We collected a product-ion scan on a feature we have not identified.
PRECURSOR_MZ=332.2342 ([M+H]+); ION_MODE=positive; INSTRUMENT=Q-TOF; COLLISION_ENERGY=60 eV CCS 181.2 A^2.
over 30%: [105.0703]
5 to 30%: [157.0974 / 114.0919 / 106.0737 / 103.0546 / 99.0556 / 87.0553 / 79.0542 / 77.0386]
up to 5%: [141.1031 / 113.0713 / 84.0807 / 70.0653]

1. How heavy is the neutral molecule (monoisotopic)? 331.2260
2. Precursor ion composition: C19H30N3O2+
3. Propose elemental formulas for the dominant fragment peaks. 105.0703 C8H9+; 87.0553 C3H7N2O+; 79.0542 C6H7+
4. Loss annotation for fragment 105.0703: C11H21N3O2
5. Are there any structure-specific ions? 77.0386 = phenyl
6. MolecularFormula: C19H29N3O2
7. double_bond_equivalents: 7
8. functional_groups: tertiary amine, urea, benzene ring, morpholine
9. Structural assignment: CC(c1ccccc1)N(CC1CC1)C(=O)NCCN1CCOCC1
